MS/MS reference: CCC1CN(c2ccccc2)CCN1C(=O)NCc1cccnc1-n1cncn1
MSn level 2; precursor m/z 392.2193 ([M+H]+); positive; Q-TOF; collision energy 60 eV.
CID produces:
{79.054[15],108.081[16],147.091[100],349.120[15]}
